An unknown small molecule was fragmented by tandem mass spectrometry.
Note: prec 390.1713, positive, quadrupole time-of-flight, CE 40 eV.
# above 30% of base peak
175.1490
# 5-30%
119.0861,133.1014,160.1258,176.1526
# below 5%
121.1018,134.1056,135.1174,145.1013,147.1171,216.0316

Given [M+Na]+, one obtains M = 390.1713 - 22.9892 = 367.1821 Da.
Accurate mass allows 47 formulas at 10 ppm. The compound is C19H29NO4S (+1.0 ppm, 6 rings plus double bonds).
Sub-formulas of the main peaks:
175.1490 C13H19+, loss of C6H10NNaO4S
160.1258 C12H16+, loss of C7H13NNaO4S
147.1171 C11H15+, loss of C8H14NNaO4S
133.1014 C10H13+, loss of C9H16NNaO4S
119.0861 C9H11+, loss of C10H18NNaO4S
Product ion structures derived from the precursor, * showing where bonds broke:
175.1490 *Cc1c(C)cc(C(C)(C)C)cc1C
160.1258 *c1c(C)cc(C(C)(C)C)cc1C
119.0861 *Cc1c(C)cc(*)cc1C
These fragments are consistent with (4-tert-butyl-2,6-dimethylphenyl)methyl 2-(1,1-dioxo-1lambda6-thiomorpholin-4-yl)acetate, C19H29NO4S (Cc1cc(C(C)(C)C)cc(C)c1COC(=O)CN1CCS(=O)(=O)CC1).
